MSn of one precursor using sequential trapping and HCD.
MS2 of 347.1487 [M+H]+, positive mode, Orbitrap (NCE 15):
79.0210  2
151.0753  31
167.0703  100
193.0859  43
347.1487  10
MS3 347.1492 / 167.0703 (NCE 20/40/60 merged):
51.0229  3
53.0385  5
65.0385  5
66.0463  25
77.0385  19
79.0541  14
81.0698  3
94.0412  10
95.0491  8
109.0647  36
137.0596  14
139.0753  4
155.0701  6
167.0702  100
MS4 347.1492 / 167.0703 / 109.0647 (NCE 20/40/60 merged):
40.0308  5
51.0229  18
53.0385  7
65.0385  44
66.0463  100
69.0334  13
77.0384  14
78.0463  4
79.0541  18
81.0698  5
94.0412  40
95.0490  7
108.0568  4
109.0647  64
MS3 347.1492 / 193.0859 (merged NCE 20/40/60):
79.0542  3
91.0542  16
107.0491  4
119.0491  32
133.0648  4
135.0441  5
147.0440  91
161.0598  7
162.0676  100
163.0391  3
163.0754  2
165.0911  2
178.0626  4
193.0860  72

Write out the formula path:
C19H23O6+, minus C10H12O3 gives C9H11O3+, minus C2H2O2 gives C7H9O+
C19H23O6+, minus C8H10O3 gives C11H13O3+
Proposed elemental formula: C19H22O6. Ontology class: Flavonoids / Flavans. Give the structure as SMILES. COc1cc(OC)c2c(c1)OC(c1ccc(OC)c(OC)c1)C(O)C2. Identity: Catechin tetramethylether.
